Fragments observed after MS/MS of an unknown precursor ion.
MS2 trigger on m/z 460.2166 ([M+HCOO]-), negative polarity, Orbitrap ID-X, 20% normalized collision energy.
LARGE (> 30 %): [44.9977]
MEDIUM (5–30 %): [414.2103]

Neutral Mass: 415.2184
Precursor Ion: C23H28F2N5O3-
Fragments: 414.2103 C22H26F2N5O-
Neutral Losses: CH2O2 (formic acid from the adduct) to 414.2103
Formula: C22H27F2N5O
Rdbe: 11
Groups: amide, benzene ring, piperidine, pyrimidine, aryl fluoride
Smiles: O=C(CCC1CCN(c2cc(NC3CC3)ncn2)CC1)NCc1cc(F)ccc1F
Name: 3-{1-[6-(CYCLOPROPYLAMINO)PYRIMIDIN-4-YL]PIPERIDIN-4-YL}-N-[(2,5-DIFLUOROPHENYL)METHYL]PROPANAMIDE
